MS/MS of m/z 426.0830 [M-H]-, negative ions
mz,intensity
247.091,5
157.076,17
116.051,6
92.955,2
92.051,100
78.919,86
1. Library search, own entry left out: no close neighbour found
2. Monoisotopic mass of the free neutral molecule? 427.0895
3. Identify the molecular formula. C21H22BrN3O2
4. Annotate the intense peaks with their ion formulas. 78.919 Br-
5. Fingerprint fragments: 78.919 = bromide
6. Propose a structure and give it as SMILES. n1cc(C(=O)NC(c2ccc(Br)cc2)C(C)CO)c(C)n1-c1ccccc1
7. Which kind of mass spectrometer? Bruker timsTOF Pro 2
8. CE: 60 eV
9. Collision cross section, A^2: 211.4
